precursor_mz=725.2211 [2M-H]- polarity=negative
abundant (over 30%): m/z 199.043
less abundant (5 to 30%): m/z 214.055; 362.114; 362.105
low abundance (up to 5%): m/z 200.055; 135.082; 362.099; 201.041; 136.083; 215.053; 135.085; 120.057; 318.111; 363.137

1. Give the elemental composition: C18H21NO5S
2. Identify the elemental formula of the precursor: C36H41N2O10S2-
3. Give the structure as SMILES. S(=O)(=O)(NC(Cc1ccccc1)C(=O)O)c1ccc(OC)c(C)c1C
4. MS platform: Bruker timsTOF Pro 2
5. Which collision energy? 60 eV
6. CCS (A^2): 250.7
